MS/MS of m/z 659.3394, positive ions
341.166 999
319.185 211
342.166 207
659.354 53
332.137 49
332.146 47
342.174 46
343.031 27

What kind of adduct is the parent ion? [2M+Na]+
Anyone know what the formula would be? C15H24F2N2O3
MS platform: Bruker timsTOF Pro 2
Collision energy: 20 eV
Collision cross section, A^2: 230.0
